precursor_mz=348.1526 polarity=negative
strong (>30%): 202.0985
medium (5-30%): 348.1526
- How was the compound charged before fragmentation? [M-H]-
- Formulas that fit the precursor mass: C18H21F2N3O2 (-0.9 ppm), C10H25F2N5O4S (+1.0 ppm), C19H25FNO2P (-2.3 ppm), C11H21F2N9S (-2.8 ppm); 25 CHNOPSFCl formulas within 5 ppm
- Composition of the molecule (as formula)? C18H21F2N3O2
- What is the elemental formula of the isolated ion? C18H20F2N3O2-
- Main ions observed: 202.0985 C11H12N3O-
- Deduced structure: CCN(Cc1nc2ccccc2c(=O)[nH]1)C(=O)C1CCC(F)(F)CC1
- Instrument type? Orbitrap ID-X
- Collision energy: 30% (normalized)
